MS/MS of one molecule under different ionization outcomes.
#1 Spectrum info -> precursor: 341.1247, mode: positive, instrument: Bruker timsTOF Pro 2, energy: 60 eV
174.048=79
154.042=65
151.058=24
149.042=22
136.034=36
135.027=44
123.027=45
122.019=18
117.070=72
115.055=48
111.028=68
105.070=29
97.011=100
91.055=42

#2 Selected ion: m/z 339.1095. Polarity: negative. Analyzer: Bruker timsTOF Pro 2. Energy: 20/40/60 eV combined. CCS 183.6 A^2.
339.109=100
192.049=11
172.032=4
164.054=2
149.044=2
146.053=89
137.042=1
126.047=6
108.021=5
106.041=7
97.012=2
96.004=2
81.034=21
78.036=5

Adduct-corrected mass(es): 340.1174 from 341.1247 as [M+H]+; 340.1168 from 339.1095 as [M-H]-.
Best-fit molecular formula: C15H18F2N4OS
Top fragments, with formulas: from the [M-H]- precursor, 192.049 C10H10NOS-, 146.053 C5H6F2N3-, 126.047 C5H5FN3-, 106.041 C5H4N3-, 81.034 C5H5O-
Which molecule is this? N-[1-(2,2-difluoroethyl)-1H-pyrazol-3-yl]-4-ethyl-4H,5H,6H,7H-thieno[3,2-c]pyridine-5-carboxamide
Tentative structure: N(C(=O)N1CCc2sccc2C1CC)c1ccn(CC(F)F)n1
